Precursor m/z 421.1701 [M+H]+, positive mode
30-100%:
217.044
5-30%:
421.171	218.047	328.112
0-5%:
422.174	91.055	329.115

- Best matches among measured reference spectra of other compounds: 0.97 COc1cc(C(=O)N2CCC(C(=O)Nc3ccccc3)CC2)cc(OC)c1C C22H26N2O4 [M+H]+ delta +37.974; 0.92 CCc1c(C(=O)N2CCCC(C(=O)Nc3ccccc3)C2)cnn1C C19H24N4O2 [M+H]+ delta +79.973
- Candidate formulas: C23H24N4O2S (+2.0 ppm), C13H22F2N10O2S (+2.9 ppm), C10H20F4N10O4 (+5.5 ppm), C16H31Cl2FN2O5 (+8.1 ppm), C12H30Cl2N8O2S (+9.2 ppm); 180 CHNOPSFCl formulas within 10 ppm
- Determine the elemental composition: C23H24N4O2S
- Formula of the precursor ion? C23H25N4O2S+
- Top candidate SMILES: c1ccc(NC(=O)N2CCC(C(=O)N=c3sccn3Cc3ccccc3)CC2)cc1
- Instrument: Bruker timsTOF Pro 2
- Energy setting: 20 eV
- Collision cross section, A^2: 187.7
